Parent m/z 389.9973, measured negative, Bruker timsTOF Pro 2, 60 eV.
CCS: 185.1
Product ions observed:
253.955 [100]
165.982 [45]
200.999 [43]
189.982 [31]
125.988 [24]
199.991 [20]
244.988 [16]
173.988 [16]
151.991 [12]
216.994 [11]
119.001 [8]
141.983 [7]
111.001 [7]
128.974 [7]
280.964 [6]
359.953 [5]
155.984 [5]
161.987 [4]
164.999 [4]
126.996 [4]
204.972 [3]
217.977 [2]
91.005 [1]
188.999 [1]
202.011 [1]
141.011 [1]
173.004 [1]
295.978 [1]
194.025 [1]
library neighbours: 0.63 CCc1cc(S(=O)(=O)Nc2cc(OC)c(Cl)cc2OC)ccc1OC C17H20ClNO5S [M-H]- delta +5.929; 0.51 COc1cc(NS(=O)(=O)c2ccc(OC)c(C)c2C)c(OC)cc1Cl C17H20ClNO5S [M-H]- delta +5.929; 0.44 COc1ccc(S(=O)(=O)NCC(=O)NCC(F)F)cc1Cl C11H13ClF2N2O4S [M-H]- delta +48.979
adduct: [M-H]-
formula: C15H15Cl2NO5S
fragments: 359.953 C13H8Cl2NO5S-, 151.991 C7H3ClNO-, 126.996 C6H4ClO-, 111.001 C6H4Cl-
smiles: c1c(NS(=O)(=O)c2ccc(Cl)c(OC)c2)c(OC)cc(Cl)c1OC
